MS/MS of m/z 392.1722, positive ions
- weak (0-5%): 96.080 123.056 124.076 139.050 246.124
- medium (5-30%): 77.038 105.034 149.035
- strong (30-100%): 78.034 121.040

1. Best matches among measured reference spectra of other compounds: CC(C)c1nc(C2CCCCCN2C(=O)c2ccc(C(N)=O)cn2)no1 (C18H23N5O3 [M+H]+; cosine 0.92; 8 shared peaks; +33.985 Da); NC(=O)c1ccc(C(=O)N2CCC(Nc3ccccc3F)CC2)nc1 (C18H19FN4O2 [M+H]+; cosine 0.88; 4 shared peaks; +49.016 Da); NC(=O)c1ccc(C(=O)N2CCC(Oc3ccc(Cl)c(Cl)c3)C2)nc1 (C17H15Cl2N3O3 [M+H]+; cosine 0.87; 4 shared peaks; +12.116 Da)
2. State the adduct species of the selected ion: [M+H]+
3. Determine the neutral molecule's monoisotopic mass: 391.1644
4. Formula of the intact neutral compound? C21H21N5O3
5. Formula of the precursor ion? C21H22N5O3+
6. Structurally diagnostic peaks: 77.038 = phenyl
7. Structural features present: amide; benzene ring; pyridine
8. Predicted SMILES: C1CCCN(C(=O)c2ccc(C(N)=O)cn2)C(c2noc(-c3ccccc3)n2)C1
9. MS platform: Bruker timsTOF Pro 2
10. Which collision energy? 60 eV
11. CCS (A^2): 197.0
